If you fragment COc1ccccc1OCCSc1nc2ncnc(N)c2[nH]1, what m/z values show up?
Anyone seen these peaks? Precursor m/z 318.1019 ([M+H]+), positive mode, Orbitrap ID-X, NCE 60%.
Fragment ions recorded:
Mid (5–30 %): 95.0490, 139.0073, 140.0152, 168.0341, 177.0232
High (> 30 %): 166.0184, 167.0261, 194.0497
